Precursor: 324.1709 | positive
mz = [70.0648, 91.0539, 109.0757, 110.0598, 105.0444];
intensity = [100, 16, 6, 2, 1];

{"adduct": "[M+H]+", "neutral_mass": "323.1634", "formula": "C19H21N3O2", "fragments": "109.0757 C6H9N2+; 91.0539 C7H7+; 70.0648 C4H8N+", "groups": "amide; benzene ring; pyridine; pyrrolidine", "smiles": "Cc1cccc(NC(=O)C2CCCN2C(=O)Cc2ccccc2)n1", "instrument": "Orbitrap ID-X", "collision_energy": "NCE 60%"}
